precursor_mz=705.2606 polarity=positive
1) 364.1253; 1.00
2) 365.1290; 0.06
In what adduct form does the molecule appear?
[2M+Na]+
Which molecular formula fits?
C16H18F3N3O2
Instrument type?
Bruker timsTOF Pro 2
CE:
20 eV
CCS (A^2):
253.3
